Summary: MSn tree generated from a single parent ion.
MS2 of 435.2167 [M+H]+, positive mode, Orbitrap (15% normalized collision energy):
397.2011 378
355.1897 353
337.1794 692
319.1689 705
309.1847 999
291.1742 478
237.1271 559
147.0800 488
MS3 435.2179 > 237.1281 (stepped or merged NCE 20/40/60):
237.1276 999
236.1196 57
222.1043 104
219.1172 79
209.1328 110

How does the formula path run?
C24H32FO6+ -(C10H14O4)-> C14H18FO2+
Q: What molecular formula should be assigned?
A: C24H31FO6
Q: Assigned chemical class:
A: Lipids and lipid-like molecules > Steroids and steroid derivatives > Pregnane steroids
Q: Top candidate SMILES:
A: CC(=O)OCC(=O)C1(O)C(C)CC2C3CCC4=CC(=O)C=CC4(C)C3(F)C(O)CC21C
Q: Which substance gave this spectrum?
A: Dexamethasone acetate
